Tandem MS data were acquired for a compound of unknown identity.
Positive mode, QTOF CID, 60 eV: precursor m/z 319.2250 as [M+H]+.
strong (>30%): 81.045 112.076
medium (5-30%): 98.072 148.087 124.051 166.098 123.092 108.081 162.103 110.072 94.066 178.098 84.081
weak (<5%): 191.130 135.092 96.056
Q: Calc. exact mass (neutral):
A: 318.2168
Q: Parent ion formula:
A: C16H27N6O+
Q: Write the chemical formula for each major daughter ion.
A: 166.098 C8H12N3O+; 148.087 C8H10N3+; 124.051 C5H6N3O+; 123.092 C7H11N2+; 112.076 C6H10NO+; 108.081 C7H10N+; 98.072 C4H8N3+; 81.045 C4H5N2+
Q: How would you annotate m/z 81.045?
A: C4H5N2+
Q: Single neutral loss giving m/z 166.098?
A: C8H15N3
Q: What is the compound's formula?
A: C16H26N6O
Q: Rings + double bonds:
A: 7
Q: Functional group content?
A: alcohol, tertiary amine, piperidine, imidazole
Q: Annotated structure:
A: n1(C(C)C)ccnc1CN1CCCC(O)(Cc2nncn2C)C1
